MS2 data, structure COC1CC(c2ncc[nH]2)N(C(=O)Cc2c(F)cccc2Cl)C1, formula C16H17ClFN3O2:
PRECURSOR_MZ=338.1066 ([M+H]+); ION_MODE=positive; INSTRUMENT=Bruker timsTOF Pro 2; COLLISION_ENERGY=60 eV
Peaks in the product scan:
68.0506 10 (C4H6N+);
69.0457 12 (C3H5N2+);
74.0611 5 (C3H8NO+);
78.0349 16;
95.0612 6;
100.0766 3 (C5H10NO+);
107.0297 6 (C7H4F+);
107.0612 3;
108.0371 4 (C7H5F+);
116.9910 3;
119.0611 72;
143.0067 100 (C7H5ClF+)
